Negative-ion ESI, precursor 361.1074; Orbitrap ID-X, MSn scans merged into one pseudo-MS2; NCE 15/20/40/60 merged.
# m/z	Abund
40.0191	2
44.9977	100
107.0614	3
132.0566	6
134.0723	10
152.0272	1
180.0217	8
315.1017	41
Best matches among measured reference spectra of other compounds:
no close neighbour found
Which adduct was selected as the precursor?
[M+HCOO]-
What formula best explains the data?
C16H17ClN4O
Peak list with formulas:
315.1017 C16H16ClN4O-, 180.0217 C9H7ClNO-, 134.0723 C7H8N3-, 132.0566 C7H6N3-
Which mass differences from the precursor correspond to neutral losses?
CH2O2 (formic acid from the adduct) to 315.1017
Predicted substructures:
urea, benzene ring, aryl chloride
Give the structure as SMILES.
CC(NC(=O)N1CCc2nccnc2C1)c1cccc(Cl)c1
Name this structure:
N-[(1R)-1-(3-chlorophenyl)ethyl]-5H,6H,7H,8H-pyrido[3,4-b]pyrazine-6-carboxamide
